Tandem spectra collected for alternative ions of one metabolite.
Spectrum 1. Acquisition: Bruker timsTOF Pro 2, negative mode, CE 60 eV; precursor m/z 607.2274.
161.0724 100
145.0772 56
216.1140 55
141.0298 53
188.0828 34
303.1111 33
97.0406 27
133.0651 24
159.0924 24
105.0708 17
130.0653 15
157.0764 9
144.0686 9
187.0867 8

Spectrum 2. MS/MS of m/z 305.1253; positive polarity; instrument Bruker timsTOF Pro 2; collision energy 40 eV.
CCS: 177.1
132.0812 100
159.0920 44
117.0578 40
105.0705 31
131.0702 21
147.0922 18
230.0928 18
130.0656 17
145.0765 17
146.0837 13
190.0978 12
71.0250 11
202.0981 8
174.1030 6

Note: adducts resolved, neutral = 304.1173 from 607.2274 as [2M-H]-; 304.1180 from 305.1253 as [M+H]+.
Determine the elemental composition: C14H16N4O4
Fragment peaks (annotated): from the [M+H]+ precursor, 230.0928 C12H12N3O2+; 202.0981 C11H12N3O+; 190.0978 C10H12N3O+; 174.1030 C10H12N3+; 105.0705 C8H9+
Can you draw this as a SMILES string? Cc1ccc(C)c(-n2cnc(=O)n2CC(=O)NCC(=O)O)c1
